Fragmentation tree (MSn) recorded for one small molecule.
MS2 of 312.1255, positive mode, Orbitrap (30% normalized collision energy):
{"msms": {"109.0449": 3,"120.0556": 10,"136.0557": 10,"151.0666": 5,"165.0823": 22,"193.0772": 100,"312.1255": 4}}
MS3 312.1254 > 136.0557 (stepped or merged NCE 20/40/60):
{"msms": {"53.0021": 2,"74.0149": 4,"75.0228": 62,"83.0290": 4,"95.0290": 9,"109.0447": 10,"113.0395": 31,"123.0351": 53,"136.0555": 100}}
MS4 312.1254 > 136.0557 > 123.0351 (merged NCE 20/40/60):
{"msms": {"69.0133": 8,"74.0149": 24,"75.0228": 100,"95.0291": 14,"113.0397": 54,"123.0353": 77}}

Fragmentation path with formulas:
C16H15FN5O+ -(C8H8N4O)-> C8H7FN+
Ionized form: [M+H]+
Provide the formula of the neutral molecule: C16H14FN5O
What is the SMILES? CC(=NNC(=O)Cn1nc2ccccc2n1)c1ccc(F)cc1
